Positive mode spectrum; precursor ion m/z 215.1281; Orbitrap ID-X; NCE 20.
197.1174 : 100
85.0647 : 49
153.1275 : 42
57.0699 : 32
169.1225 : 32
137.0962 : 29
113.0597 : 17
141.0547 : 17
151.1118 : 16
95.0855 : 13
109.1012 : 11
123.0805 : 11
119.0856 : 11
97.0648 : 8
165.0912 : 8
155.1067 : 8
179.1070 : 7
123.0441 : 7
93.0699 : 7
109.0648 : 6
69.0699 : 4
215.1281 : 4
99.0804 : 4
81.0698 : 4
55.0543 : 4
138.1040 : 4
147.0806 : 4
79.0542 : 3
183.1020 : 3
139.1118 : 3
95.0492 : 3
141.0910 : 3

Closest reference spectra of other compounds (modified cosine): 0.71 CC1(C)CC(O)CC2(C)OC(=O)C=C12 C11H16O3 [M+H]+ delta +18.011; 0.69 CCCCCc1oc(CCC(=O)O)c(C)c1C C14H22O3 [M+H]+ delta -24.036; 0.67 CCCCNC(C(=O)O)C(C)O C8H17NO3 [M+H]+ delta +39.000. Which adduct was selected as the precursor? [M+H]+. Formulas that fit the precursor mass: C11H18O4 (+1.5 ppm), C12H14N4 (-4.8 ppm). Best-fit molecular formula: C11H18O4. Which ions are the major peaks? 197.1174 C11H17O3+; 169.1225 C10H17O2+; 153.1275 C10H17O+; 85.0647 C5H9O+; 57.0699 C4H9+. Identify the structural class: Organoheterocyclic compounds > Pyrans > Pyranones and derivatives. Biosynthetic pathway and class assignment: Polyketides; Cyclic polyketides. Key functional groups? lactone; alcohol; methoxy. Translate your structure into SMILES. CCCCC(O)C1CC(OC)=CC(=O)O1. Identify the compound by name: Pestalotin.
